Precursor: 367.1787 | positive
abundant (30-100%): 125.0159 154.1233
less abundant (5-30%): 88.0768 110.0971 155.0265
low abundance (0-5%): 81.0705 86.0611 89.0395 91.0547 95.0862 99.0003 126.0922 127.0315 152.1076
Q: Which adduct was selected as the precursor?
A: [M+H]+
Q: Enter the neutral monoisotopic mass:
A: 366.1710
Q: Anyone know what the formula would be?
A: C19H27ClN2O3
Q: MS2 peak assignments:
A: 155.0265 C8H8ClO+, 154.1233 C9H16NO+, 125.0159 C7H6Cl+, 110.0971 C7H12N+, 88.0768 C4H10NO+
Q: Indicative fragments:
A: 125.0159 = chlorobenzyl; 91.0547 = benzyl/tropylium
Q: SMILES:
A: C1CCC(CC(=O)NCc2c(Cl)cccc2OC)(N2CCOCC2)C1
Q: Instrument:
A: Bruker timsTOF Pro 2
Q: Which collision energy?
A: 60 eV
Q: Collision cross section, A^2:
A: 187.0
